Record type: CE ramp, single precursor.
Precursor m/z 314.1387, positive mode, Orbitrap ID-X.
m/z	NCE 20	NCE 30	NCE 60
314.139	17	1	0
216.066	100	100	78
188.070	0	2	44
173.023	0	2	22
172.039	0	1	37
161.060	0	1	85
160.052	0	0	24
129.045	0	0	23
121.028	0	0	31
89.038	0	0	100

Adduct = [M+H]+
Fragments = 216.066 C12H10NO3+; 188.070 C11H10NO2+; 173.023 C10H5O3+; 172.039 C10H6NO2+; 121.028 C7H5O2+
Formula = C18H19NO4
Smiles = O=C(c1cc(=O)c2ccccc2o1)N1CCOC12CCCCC2
